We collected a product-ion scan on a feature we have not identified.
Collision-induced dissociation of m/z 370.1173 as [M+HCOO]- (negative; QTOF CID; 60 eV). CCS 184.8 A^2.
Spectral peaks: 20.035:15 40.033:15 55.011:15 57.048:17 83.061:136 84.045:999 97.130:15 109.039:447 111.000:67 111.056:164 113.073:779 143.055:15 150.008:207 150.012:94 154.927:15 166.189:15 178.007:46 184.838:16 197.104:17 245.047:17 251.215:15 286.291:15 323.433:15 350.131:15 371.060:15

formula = C15H20ClN3O3
smiles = COC(CNC(=O)N1CCNC(=O)C1C)c1ccc(Cl)cc1
name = N-[2-(4-chlorophenyl)-2-methoxyethyl]-2-methyl-3-oxopiperazine-1-carboxamide
